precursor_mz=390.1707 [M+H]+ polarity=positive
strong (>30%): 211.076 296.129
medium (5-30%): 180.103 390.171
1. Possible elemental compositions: C24H23NO4 (+1.8 ppm), C15H33FNO3PS2 (+2.8 ppm), C14H21F6N5O (-4.1 ppm), C14H22ClF2N9 (-5.3 ppm), C16H28Cl2F3N3 (+5.6 ppm); 96 CHNOPSFCl formulas within 10 ppm
2. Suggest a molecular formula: C24H23NO4
3. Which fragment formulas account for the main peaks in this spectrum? 296.129 C18H18NO3+; 211.076 C14H11O2+; 180.103 C10H14NO2+
4. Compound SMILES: c12ccccc1OC(CN(C)C(=O)c1ccccc1COc1ccccc1)CO2
5. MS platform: Bruker timsTOF Pro 2
6. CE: 20 eV
7. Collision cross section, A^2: 188.4
